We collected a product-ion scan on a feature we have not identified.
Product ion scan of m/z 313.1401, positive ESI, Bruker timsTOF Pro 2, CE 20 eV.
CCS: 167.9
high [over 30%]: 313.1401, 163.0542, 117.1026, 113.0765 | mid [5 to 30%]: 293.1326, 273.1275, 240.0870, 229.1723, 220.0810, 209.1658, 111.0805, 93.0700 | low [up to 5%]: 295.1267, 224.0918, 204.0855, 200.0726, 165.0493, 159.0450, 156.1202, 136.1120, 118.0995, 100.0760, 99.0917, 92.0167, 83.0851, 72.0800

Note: [M+H]+ assumed; M = 313.1401 - 1.0073 = 312.1328 Da.
Entry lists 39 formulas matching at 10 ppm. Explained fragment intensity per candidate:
C10H16F4N6O +2.1 ppm, 78%
C12H22F2N2O3S +2.9 ppm, 92%
C15H21FN2O2S +6.6 ppm, 82%
Second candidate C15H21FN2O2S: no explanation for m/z 273.1275. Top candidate C12H22F2N2O3S: C12H21N2O3S+.
C12H22F2N2O3S explains the most fragment signal, so it is taken as the formula (+2.9 ppm, 2 rings plus double bonds).
Peak-by-peak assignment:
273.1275 C12H21N2O3S+, loss of F2H2
240.0870 C9H16F2NO2S+, loss of C3H7NO
163.0542 C5H11N2O2S+, loss of C7H12F2O
117.1026 C5H13N2O+, loss of C7H10F2O2S
113.0765 C7H10F+, loss of C5H13FN2O3S
Substructures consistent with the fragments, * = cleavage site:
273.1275 *C1(*)CCCCC1CS(=O)(=O)NC(C)C(=O)NCC
240.0870 *C(C)NS(=O)(=O)CC1CCCCC1(F)F
117.1026 *NC(C)C(=O)NCC
Record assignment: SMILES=CCNC(=O)C(C)NS(=O)(=O)CC1CCCCC1(F)F; formula=C12H22F2N2O3S
